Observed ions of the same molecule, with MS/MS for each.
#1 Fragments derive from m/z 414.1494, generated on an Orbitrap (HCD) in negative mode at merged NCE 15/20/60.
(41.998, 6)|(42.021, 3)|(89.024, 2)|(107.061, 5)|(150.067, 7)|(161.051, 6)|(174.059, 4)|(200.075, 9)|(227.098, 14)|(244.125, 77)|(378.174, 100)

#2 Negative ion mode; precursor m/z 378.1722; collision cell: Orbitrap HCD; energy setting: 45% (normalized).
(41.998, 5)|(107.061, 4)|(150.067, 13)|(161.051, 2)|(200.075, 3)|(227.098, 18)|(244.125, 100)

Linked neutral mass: 379.1800 from 414.1494 as [M+Cl]-, 379.1795 from 378.1722 as [M-H]-
- Molecular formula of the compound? C21H22FN5O
- Annotate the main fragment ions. from the [M+Cl]- precursor, 378.174 C21H21FN5O-; 244.125 C14H15FN3-; 227.098 C14H12FN2-; 200.075 C12H9FN2-; 150.067 C7H8N3O-
- Structure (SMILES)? O=C(CCc1cncnc1)N1CCCCC1c1ncc(-c2cccc(F)c2)[nH]1
